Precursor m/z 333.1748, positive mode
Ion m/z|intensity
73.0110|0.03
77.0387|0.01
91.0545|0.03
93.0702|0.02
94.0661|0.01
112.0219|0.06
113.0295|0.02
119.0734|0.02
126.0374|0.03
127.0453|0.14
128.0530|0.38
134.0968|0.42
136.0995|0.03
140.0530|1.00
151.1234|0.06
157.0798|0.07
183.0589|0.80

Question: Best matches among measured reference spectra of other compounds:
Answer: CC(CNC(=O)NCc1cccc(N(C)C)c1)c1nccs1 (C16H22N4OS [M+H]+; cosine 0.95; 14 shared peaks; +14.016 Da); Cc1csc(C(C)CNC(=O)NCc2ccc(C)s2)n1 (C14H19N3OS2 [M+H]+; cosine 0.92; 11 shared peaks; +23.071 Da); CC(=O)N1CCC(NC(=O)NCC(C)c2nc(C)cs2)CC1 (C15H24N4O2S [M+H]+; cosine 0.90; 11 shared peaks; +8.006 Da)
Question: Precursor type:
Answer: [M+H]+
Question: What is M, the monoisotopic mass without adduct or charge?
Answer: 332.1671
Question: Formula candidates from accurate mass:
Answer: C17H30ClO2P (+1.0 ppm), C17H24N4OS (+1.3 ppm), C19H22F2N2O (-7.5 ppm), C14H25ClF4N2 (+9.9 ppm); 37 CHNOPSFCl formulas within 10 ppm
Question: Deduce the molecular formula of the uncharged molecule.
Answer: C17H24N4OS
Question: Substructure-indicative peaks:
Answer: 91.0545 = benzyl/tropylium
Question: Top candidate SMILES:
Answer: Cc1csc(C(C)CNC(=O)NCc2cccc(N(C)C)c2)n1
Question: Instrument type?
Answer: Bruker timsTOF Pro 2
Question: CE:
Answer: 40 eV
Question: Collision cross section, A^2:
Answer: 179.5
